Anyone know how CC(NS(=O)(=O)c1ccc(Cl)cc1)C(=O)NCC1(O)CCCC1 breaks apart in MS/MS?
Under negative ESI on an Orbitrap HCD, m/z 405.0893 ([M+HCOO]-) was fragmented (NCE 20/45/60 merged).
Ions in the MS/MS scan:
INTENSE (over 30%): m/z 174.963 [C6H4ClO2S-] 189.974 [C6H5ClNO2S-] 359.084 [C15H20ClN2O4S-]
MODERATE (5 to 30%): m/z 126.012
FAINT (up to 5%): m/z 111.001 [C6H4Cl-] 126.996 215.990 [C8H7ClNO2S-]
